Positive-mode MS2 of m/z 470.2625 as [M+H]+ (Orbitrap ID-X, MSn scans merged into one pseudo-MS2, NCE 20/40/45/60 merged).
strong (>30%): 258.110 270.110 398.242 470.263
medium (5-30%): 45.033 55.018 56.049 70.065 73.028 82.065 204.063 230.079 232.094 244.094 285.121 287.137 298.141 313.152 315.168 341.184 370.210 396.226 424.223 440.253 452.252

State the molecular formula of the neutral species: C22H31N9O3
Main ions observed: 452.252 C22H30N9O2+, 398.242 C19H28N9O+, 396.226 C19H26N9O+, 313.152 C14H17N8O+, 270.110 C12H12N7O+
What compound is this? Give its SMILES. CCn1nc(C2CCN(C(=O)CCO)CC2)nc1-c1cnc(N)c(-c2nnc(C(C)(C)C)o2)n1
